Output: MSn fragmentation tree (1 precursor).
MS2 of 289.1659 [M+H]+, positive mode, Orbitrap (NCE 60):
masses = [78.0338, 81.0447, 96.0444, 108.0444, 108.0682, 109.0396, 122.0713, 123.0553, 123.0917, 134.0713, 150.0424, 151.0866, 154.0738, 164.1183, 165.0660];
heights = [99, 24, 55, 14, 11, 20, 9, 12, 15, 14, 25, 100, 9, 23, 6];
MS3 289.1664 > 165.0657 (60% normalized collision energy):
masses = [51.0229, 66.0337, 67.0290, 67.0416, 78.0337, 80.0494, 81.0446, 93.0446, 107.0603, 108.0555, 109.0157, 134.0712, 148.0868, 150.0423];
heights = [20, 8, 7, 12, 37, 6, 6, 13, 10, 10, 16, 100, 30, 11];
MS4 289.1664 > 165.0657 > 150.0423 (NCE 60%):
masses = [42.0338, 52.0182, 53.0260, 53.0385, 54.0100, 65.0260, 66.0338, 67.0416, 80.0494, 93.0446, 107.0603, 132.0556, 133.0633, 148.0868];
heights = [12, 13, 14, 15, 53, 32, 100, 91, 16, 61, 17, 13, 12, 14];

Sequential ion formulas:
C15H21N4O2+ -(C7H12N2)-> C8H9N2O2+ -(CH3)-> C7H6N2O2+
Question: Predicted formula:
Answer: C15H20N4O2
Question: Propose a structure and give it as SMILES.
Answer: CC(C)c1cc(C(=O)N(C)c2ncccc2OC)n(C)n1
